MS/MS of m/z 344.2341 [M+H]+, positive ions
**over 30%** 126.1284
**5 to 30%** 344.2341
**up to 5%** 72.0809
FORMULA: C20H29N3O2
GROUPS: amide; tertiary amine; benzene ring
SMILES: CC(C(=O)N1CCc2c(cccc2NC(C)=O)C1)N1CCCCCC1
INSTRUMENT: Bruker timsTOF Pro 2
COLLISION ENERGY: 20/40/60 eV combined
CCS: 180.5
